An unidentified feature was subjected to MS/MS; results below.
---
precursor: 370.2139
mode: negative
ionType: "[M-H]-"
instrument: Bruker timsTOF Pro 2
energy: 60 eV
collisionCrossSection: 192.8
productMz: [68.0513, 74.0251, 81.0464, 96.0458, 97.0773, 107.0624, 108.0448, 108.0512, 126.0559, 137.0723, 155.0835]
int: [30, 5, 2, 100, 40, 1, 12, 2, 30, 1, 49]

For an [M-H]- ion, the uncharged species has mass 370.2139 + 1.0073 = 371.2212 Da.
Searched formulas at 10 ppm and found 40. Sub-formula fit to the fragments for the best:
C21H29N3O3 +0.8 ppm, 99%
C15H30N7O2P +3.5 ppm, 100%
C14H26FN9O2 +4.9 ppm, 100%
Rather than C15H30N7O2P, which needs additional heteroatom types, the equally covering C21H29N3O3 is selected (+0.8 ppm, RDBE 9).
Given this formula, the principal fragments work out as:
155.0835 C7H11N2O2-, loss of C14H17NO
126.0559 C6H8NO2-, loss of C15H20N2O
108.0448 C6H6NO-, loss of C15H22N2O2
97.0773 C5H9N2-, loss of C16H19NO3
96.0458 C5H6NO-, loss of C16H22N2O2
74.0251 C2H4NO2-, loss of C19H24N2O
68.0513 C4H6N-, loss of C17H22N2O3
Assign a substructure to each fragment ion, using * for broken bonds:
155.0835 *N1CCC2(CC1)NC(=O)CO2
74.0251 *NC(=O)CO*
Result: N-[(1-benzylcyclopentyl)methyl]-3-oxo-1-oxa-4,8-diazaspiro[4.5]decane-8-carboxamide | C21H29N3O3 | O=C1COC2(CCN(C(=O)NCC3(Cc4ccccc4)CCCC3)CC2)N1
